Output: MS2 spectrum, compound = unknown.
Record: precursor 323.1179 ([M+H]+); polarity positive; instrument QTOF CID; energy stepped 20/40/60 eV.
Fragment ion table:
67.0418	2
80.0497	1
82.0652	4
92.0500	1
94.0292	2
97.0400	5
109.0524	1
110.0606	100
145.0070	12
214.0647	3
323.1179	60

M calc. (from [M+H]+): 323.1179 - 1.0073 = 322.1106 Da
61 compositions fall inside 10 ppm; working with C14H18N4O3S (+2.1 ppm; RDBE 8).
Peak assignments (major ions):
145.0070 C4H5N2O2S+, loss of C10H14N2O
110.0606 C6H8NO+, loss of C8H11N3O2S
82.0652 C5H8N+, loss of C9H11N3O3S
We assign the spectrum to 2-methyl-3-({1-[(1-methyl-1H-pyrazol-5-yl)sulfonyl]pyrrolidin-3-yl}oxy)pyridine, formula C14H18N4O3S, SMILES Cc1ncccc1OC1CCN(S(=O)(=O)c2ccnn2C)C1.
